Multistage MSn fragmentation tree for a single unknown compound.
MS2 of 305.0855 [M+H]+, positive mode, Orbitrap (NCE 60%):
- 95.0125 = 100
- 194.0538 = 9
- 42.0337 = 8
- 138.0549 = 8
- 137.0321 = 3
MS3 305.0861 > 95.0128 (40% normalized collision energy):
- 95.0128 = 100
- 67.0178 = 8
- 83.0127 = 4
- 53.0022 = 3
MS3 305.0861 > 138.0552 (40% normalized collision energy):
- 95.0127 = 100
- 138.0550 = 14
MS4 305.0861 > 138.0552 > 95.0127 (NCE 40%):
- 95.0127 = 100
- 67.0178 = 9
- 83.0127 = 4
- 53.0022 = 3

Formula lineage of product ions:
C11H12F3N4O3+ -(C6H9F3N4O)-> C5H3O2+
C11H12F3N4O3+ -(C4H4F3N3O)-> C7H8NO2+ -(C2H5N)-> C5H3O2+
- Molecular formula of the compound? C11H11F3N4O3
- Structure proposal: Cn1c(C(F)(F)F)nn(CCNC(=O)c2ccco2)c1=O
